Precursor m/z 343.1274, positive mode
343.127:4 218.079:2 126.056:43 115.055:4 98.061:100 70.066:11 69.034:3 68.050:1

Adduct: [M+H]+
Neutral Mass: 342.1191
Candidate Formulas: C13H27ClN2O2S2 (-0.4 ppm), C12H19N6O4P (-1.2 ppm), C16H17F3N2O3 (+2.9 ppm); 76 CHNOPSFCl formulas within 10 ppm
Formula: C16H17F3N2O3
Fragments: 115.055 C9H7+, 98.061 C5H8NO+, 70.066 C4H8N+
Diagnostic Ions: 70.066 = pyrrolinium (proline/pyrrolidine immonium)
Smiles: O=C(CN1CCCC1=O)NC1(c2cccc(OC(F)(F)F)c2)CC1
Instrument: Bruker timsTOF Pro 2
Collision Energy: stepped 20/40/60 eV
Ccs: 170.0
